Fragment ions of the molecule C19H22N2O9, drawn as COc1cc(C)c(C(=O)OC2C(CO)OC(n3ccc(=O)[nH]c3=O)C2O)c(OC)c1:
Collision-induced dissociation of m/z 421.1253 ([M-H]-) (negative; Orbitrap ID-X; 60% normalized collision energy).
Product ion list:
tall, over 30%	41.9981 [CNO-] / 121.0655 [C8H9O-]
medium, 5 to 30%	68.9978 [C3HO2-] / 82.0295
short, up to 5%	111.0199 [C4H3N2O2-]
